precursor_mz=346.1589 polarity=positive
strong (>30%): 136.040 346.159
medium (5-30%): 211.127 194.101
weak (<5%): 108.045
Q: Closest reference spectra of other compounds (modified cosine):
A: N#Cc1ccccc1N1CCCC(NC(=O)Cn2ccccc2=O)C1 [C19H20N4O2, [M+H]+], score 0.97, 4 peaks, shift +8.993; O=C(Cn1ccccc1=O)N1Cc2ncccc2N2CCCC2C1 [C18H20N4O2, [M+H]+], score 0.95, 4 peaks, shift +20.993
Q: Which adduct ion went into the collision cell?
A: [M+H]+
Q: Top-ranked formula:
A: C18H23N3O2S
Q: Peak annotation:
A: 211.127 C11H19N2S+, 194.101 C11H16NS+, 136.040 C7H6NO2+, 108.045 C6H6NO+
Q: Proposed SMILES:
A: O=C(Cn1ccccc1=O)NCCc1nc(C2CCCCC2)cs1
Q: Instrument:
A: Bruker timsTOF Pro 2
Q: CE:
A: 20 eV
Q: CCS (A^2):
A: 178.0
